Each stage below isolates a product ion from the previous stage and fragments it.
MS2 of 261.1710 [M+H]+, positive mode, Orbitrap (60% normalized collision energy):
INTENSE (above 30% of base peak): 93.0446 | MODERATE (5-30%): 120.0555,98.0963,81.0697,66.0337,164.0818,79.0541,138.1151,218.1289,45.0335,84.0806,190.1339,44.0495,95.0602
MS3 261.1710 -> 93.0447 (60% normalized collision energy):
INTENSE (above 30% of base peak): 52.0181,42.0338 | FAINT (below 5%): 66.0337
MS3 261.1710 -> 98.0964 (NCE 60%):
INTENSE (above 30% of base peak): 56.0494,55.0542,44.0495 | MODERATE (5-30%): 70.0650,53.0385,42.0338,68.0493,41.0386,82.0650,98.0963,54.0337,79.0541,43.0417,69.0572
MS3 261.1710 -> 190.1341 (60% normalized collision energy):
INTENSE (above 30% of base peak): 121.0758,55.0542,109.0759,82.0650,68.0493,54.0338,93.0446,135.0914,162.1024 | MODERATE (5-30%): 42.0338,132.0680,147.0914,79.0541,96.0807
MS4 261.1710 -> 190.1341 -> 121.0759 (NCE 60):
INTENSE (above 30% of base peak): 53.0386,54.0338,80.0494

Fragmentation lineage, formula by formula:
C14H21N4O+ -(C9H16N2O)-> C5H5N2+
C14H21N4O+ -(C8H9N3O)-> C6H12N+
C14H21N4O+ -(C3H5NO)-> C11H16N3+ -(C4H7N)-> C7H9N2+
Q: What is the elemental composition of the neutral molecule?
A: C14H20N4O
Q: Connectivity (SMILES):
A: Cc1nccc(C(=O)N2CCN3CCCCC3C2)n1
